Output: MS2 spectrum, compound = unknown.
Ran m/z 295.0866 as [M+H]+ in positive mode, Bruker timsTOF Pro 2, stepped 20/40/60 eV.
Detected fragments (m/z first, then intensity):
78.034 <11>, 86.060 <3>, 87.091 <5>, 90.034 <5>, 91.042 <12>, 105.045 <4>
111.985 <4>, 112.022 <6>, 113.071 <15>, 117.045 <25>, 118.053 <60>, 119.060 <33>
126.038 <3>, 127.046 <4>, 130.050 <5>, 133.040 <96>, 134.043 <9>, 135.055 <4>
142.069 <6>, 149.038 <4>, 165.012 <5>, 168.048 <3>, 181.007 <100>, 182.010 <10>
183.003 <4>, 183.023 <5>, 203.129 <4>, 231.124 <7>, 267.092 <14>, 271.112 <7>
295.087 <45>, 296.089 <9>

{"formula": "C12H14N4O3S", "groups": "lactam, sulfonamide, pyridine, piperazine", "smiles": "CC1CN(S(=O)(=O)c2c[nH]c3ncccc23)CC(=O)N1"}
